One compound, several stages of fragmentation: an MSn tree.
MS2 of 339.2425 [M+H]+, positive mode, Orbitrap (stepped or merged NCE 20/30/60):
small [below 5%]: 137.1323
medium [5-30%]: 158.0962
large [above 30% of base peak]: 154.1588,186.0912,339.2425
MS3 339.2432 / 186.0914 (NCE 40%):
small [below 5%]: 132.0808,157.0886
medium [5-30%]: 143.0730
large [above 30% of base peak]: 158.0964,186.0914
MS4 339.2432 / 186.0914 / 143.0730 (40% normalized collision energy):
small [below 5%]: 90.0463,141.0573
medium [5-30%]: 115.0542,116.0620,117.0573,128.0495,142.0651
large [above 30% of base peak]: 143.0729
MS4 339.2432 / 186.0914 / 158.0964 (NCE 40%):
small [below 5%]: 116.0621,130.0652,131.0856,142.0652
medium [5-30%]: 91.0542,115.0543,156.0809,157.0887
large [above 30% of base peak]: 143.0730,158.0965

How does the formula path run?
C22H31N2O+, minus C10H19N gives C12H12NO+, minus C2H3O gives C10H9N+
C22H31N2O+, minus C10H19N gives C12H12NO+, minus CO gives C11H12N+
Which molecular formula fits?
C22H30N2O
Resolved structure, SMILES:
Cc1[nH]c2c(C)cccc2c(=O)c1CN1CC2(C)CC1CC(C)(C)C2
